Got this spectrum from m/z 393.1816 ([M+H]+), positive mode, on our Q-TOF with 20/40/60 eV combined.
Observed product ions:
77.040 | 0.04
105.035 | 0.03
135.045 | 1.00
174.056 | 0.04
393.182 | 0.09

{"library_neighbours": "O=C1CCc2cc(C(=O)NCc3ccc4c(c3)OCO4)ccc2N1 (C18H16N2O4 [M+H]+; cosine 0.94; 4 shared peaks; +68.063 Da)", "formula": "C23H24N2O4", "smiles": "O=C1CCc2cc(C(=O)N(Cc3ccc4c(c3)OCO4)C3CCCC3)ccc2N1"}
